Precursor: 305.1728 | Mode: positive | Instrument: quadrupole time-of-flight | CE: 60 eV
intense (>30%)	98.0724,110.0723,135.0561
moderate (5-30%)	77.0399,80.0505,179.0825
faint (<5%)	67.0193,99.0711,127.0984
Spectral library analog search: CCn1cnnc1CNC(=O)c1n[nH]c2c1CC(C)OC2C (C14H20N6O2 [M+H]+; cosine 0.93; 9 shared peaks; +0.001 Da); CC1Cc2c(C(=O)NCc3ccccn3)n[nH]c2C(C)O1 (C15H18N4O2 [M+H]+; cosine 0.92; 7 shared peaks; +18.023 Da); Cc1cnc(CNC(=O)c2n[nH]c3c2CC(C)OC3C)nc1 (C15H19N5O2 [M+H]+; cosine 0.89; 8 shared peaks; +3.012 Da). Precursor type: [M+H]+. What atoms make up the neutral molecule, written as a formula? C14H20N6O2. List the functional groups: amide; pyrazole. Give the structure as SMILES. Cc1nnc(CNC(=O)c2n[nH]c3c2CC(C)OC3C)n1C.
